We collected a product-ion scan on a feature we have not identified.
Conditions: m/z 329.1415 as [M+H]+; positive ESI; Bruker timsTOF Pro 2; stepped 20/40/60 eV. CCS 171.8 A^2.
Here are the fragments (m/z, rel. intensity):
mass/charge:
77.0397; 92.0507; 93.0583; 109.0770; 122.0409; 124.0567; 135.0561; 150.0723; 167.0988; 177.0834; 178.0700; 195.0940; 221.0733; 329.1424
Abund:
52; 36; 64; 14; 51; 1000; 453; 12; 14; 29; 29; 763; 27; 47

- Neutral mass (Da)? 328.1336
- Fragment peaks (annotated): 195.0940 C10H12FN2O+; 124.0567 C7H7FN+; 122.0409 C7H5FN+
- Best-fit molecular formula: C17H17FN4O2
- Can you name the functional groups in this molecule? lactam, urea, benzene ring, pyridine, aryl fluoride
- Best-matching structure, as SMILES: O=C(NCc1cccnc1)NC1CCN(c2ccccc2F)C1=O
